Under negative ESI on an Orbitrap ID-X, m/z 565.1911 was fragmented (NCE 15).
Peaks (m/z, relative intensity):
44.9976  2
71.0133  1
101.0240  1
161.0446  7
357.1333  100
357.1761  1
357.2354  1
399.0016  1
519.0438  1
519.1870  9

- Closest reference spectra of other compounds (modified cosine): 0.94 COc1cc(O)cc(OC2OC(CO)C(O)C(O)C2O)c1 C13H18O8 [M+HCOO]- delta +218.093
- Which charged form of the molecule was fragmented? [M+HCOO]-
- Determine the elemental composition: C26H32O11
- Peak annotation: 519.1870 C26H31O11-; 357.1333 C20H21O6-; 161.0446 C6H9O5-
- Compound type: Lignans, neolignans and related compounds > Lignan glycosides
- What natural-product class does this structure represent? Shikimates and Phenylpropanoids; Lignans
- Enter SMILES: COc1cc(C2OCC3C(c4ccc(OC5OC(CO)C(O)C(O)C5O)c(OC)c4)OCC23)ccc1O
- Name: Epipinoresinol-4'-O-|A-D-glucoside
